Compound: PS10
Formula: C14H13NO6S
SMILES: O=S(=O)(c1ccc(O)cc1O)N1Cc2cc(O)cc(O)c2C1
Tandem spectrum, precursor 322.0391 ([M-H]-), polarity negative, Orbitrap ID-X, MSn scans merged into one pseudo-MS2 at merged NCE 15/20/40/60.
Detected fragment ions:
strong (>30%): 65.0394 [C5H5-] 109.0293 [C6H5O2-] 172.9912 [C6H5O4S-]
medium (5-30%): 41.0031 67.0187
weak (<5%): 322.0395 [C14H12NO6S-]
